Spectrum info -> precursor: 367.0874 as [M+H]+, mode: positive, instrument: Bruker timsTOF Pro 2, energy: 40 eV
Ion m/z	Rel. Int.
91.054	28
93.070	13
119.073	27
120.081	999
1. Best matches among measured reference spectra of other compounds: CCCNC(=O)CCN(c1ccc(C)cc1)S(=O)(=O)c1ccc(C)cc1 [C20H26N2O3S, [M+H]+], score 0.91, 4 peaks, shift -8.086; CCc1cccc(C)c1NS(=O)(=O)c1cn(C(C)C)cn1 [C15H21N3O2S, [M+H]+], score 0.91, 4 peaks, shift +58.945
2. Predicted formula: C17H19ClN2O3S
3. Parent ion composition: C17H20ClN2O3S+
4. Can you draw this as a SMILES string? Cc1ccc(N(CC(=O)Nc2ccc(Cl)cc2C)S(C)(=O)=O)cc1
